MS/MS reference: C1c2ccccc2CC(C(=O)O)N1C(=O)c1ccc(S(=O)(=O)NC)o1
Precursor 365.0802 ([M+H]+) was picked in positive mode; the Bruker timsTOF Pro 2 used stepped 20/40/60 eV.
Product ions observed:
mass=319.0754, height=100 (C15H15N2O4S+); mass=188.0018, height=57 (C6H6NO4S+); mass=132.0813, height=8 (C9H10N+); mass=130.0656, height=9 (C9H8N+); mass=124.0400, height=14 (C6H6NO2+); mass=96.0452, height=8 (C5H6NO+); mass=78.0016, height=6 (CH4NOS+); mass=68.0502, height=10
